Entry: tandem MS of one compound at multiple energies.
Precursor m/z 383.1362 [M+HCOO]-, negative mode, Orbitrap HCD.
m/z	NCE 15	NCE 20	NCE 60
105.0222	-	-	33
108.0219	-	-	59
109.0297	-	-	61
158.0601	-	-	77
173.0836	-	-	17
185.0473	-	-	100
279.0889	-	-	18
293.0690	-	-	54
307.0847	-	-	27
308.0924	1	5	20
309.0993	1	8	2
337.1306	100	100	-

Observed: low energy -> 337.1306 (C18H17N4O3-) base peak; high energy -> 185.0473 (C9H5N4O-) base peak.
Annotate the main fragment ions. 337.1306 C18H17N4O3-, 307.0847 C16H11N4O3-, 293.0690 C15H9N4O3-, 279.0889 C15H11N4O2-, 185.0473 C9H5N4O-. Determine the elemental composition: C18H18N4O3. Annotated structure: CCOc1ccc(C(=O)Nc2cccc(-c3ncn[nH]3)c2)cc1OC.
